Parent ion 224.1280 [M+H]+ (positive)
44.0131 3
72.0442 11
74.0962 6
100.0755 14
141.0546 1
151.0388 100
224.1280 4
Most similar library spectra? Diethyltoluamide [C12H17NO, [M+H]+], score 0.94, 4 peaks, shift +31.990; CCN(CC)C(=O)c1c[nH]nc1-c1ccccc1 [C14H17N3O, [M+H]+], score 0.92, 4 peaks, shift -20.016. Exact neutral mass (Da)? 223.1208. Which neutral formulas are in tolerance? C10H19F2NS (+0.4 ppm), C12H17NO3 (-0.5 ppm), C7H18ClN5O (+3.3 ppm), C6H18N5O2P (+4.1 ppm). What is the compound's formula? C12H17NO3. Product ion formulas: 151.0388 C8H7O3+, 100.0755 C5H10NO+, 72.0442 C3H6NO+. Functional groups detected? amide; phenol; methoxy; benzene ring. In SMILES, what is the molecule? CCN(CC)C(=O)c1ccc(O)c(OC)c1. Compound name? Ethamivan. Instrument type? Orbitrap ID-X. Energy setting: NCE 30%.
